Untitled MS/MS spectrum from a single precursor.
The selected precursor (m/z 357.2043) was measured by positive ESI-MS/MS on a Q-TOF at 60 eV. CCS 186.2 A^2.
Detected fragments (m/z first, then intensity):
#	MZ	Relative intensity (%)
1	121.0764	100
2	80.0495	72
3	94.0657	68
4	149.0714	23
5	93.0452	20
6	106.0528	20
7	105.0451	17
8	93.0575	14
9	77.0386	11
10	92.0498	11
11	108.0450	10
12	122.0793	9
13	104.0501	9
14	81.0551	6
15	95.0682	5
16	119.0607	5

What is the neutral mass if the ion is [M+H]+? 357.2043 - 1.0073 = 356.1970 Da.
Elemental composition C18H24N6O2 (+2.7 ppm, RDBE 10), picked from 47 formulas within 10 ppm.
Going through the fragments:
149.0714 C8H9N2O+, loss of C10H16N4O
121.0764 C7H9N2+, loss of C11H16N4O2
106.0528 C6H6N2+, loss of C12H19N4O2
93.0452 C5H5N2+, loss of C13H20N4O2
80.0495 C5H6N+, loss of C13H19N5O2
For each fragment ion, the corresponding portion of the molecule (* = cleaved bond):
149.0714 *C(=O)c1cn(C)nc1C1CC1
121.0764 *c1cn(C)nc1C1CC1
106.0528 *c1cn(*)nc1C1CC1
Record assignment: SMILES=CN(C)c1nc(O)cc(C2CCN(C(=O)c3cn(C)nc3C3CC3)C2)n1; formula=C18H24N6O2
